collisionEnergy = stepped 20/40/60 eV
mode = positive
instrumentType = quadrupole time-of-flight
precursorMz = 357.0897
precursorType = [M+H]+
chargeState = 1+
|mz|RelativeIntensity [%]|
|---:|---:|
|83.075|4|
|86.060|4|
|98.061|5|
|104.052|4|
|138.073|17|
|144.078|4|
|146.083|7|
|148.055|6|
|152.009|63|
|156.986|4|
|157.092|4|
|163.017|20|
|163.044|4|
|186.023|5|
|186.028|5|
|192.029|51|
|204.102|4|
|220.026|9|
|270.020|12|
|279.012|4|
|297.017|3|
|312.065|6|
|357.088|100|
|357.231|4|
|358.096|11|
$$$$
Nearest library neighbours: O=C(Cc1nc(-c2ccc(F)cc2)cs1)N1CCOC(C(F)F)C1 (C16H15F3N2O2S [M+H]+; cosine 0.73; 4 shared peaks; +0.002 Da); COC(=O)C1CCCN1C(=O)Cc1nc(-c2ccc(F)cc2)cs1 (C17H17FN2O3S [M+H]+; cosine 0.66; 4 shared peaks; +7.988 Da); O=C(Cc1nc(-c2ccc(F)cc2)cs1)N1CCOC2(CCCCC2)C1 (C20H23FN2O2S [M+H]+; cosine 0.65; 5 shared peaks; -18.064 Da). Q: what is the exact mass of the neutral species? 356.0818. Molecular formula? C13H16F4N2O3S. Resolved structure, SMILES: CCCCN(CC(N)=O)S(=O)(=O)c1ccc(F)c(C(F)(F)F)c1. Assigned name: 2-[N-butyl-4-fluoro-3-(trifluoromethyl)benzenesulfonamido]acetamide.
